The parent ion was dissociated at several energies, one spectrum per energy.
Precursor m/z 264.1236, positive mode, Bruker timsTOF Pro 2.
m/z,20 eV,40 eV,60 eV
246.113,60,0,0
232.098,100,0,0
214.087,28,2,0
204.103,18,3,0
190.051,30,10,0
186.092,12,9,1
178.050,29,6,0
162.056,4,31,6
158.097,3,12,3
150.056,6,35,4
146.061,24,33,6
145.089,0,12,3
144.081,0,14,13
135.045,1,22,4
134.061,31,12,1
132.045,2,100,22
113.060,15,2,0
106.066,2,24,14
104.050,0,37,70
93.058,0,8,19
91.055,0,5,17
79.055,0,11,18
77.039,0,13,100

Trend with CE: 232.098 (C13H14NO3+) dominant early, 77.039 (C6H5+) dominant late.
adduct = [M+H]+
fragments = 246.113 C14H16NO3+, 232.098 C13H14NO3+, 214.087 C13H12NO2+, 204.103 C12H14NO2+, 190.051 C10H8NO3+, 186.092 C12H12NO+, 178.050 C9H8NO3+, 162.056 C9H8NO2+
formula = C14H17NO4
smiles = COC1CC(C(=O)Nc2ccc(C)c(C(=O)O)c2)C1
